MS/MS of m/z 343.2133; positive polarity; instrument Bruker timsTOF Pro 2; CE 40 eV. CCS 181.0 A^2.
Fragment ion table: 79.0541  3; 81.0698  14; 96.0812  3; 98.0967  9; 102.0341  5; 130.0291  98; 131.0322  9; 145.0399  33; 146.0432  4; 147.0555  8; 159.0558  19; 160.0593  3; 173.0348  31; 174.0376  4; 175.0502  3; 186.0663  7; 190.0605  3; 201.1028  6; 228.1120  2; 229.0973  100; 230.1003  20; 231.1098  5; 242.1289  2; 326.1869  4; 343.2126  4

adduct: [M+H]+
formula: C19H26N4O2
groups: amide, primary amine, benzene ring, pyrrolidine
smiles: CC(C)Cn1nc(C(=O)N2CC(CN)CC2C)c2ccccc2c1=O
